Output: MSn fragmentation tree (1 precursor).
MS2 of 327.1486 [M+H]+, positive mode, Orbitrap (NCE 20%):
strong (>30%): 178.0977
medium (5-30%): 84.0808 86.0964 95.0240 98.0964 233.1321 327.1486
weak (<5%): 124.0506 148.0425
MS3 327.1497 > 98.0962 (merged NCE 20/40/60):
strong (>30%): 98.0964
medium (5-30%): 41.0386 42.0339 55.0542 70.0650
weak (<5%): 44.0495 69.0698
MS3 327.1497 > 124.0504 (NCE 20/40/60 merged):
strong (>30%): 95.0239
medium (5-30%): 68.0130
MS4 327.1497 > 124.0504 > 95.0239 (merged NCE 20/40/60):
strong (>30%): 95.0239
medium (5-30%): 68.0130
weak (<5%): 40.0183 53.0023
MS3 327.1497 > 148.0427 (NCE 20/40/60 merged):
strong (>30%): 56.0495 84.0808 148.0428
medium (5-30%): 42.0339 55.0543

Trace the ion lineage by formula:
C14H23N4O3S+ -(C9H17NO2S)-> C5H6N3O+ -(CH3N)-> C4H3N2O+
C14H23N4O3S+ -(C9H13N3O)-> C5H10NO2S+
- Top-ranked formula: C14H22N4O3S
- Output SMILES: O=S(=O)(C1CCN(C(=O)c2cn[nH]c2)CC1)N1CCCCC1
